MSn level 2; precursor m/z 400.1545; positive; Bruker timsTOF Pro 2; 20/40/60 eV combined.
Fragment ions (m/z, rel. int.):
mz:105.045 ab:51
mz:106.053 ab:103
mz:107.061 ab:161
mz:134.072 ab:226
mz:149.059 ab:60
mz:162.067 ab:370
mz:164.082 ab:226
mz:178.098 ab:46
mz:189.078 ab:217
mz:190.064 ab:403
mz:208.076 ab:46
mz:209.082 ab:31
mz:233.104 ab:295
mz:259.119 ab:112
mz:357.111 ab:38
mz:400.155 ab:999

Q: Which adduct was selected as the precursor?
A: [M+H]+
Q: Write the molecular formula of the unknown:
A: C20H22ClN5O2
Q: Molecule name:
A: 4-[4-(5-chloro-2-methylphenyl)piperazine-1-carbonyl]-1,6-dimethyl-1H,2H,3H-pyrazolo[3,4-b]pyridin-3-one
Q: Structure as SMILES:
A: Cc1cc(C(=O)N2CCN(c3cc(Cl)ccc3C)CC2)c2c(=O)[nH]n(C)c2n1
